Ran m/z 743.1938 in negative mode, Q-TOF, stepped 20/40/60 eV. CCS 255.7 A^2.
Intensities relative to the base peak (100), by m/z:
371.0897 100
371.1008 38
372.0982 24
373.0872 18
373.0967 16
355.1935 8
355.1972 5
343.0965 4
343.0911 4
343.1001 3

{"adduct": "[2M-H]-", "formula": "C18H17ClN4O3", "name": "7-[3-(2-chlorophenyl)piperazine-1-carbonyl]-1H,2H,3H-pyrido[2,3-b][1,4]oxazin-2-one", "smiles": "O=C1COc2ncc(C(=O)N3CCNC(c4ccccc4Cl)C3)cc2N1"}
